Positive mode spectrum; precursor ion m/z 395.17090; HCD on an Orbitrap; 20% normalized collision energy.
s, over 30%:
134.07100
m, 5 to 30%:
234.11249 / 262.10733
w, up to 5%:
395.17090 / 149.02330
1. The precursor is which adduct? [M+H]+
2. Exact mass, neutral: 394.1641
3. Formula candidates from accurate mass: C21H22N4O4 (-1.2 ppm), C14H27F4N2O4P (-2.1 ppm), C18H28F2O5S (+2.7 ppm), C16H30F4O2S2 (+3.3 ppm); 60 CHNOPSFCl formulas within 5 ppm
4. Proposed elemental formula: C21H22N4O4
5. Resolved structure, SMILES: CCC(C)C(NC(=O)c1ccc2c(c1)OCO2)C(=O)Nc1nc2ccccc2[nH]1
6. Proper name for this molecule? N-(1H-1,3-BENZODIAZOL-2-YL)-2-[(2H-1,3-BENZODIOXOL-5-YL)FORMAMIDO]-3-METHYLPENTANAMIDE
